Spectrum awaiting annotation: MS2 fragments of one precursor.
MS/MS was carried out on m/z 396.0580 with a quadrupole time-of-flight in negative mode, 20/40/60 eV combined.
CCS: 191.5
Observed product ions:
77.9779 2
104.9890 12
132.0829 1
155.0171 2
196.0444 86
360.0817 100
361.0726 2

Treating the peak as [M+Cl]- leaves a neutral of 396.0580 - 34.9694 = 361.0886 Da.
Mass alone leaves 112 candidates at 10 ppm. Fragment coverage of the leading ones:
C20H15N3O2S +0.3 ppm, 99%
C12H16F5N3O2S +0.7 ppm, 99%
C12H19N5O4S2 +2.1 ppm, 99%
C17H16FN3O3S -2.9 ppm, 99%
Candidates C17H16FN3O3S and C20H15N3O2S explain the spectrum equally; C17H16FN3O3S is correct (-2.9 ppm, RDBE 11).
Identify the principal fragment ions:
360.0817 C17H15FN3O3S-, loss of hydrogen chloride (ClH)
104.9890 C2H3NO2S-, loss of C15H13ClFN2O
Cleavage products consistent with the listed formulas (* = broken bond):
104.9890 *C(C)NS(*)(=O)=O
The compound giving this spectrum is N-{1-[3-(4-fluorophenyl)-1,2,4-oxadiazol-5-yl]ethyl}-1-phenylmethanesulfonamide, C17H16FN3O3S, SMILES c1cccc(CS(=O)(=O)NC(C)c2nc(-c3ccc(F)cc3)no2)c1.
